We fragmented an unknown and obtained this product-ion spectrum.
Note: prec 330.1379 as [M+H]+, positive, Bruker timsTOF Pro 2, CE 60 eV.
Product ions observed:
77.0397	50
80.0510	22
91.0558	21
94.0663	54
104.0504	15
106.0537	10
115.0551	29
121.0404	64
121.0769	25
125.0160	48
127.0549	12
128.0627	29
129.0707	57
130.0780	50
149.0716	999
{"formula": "C18H20ClN3O", "smiles": "N1(C(=O)c2[nH]nc3c2CCCC3)CCCC1c1ccc(Cl)cc1"}
